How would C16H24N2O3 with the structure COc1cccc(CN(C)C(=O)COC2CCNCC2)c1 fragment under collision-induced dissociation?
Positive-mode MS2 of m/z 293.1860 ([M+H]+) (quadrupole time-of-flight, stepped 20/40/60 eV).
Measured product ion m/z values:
77.039	27	C6H5+
82.066	23	C5H8N+
84.081	967	C5H10N+
91.055	116	C7H7+
121.065	531	C8H9O+
210.113	999	C11H16NO3+
293.186	784	C16H25N2O3+
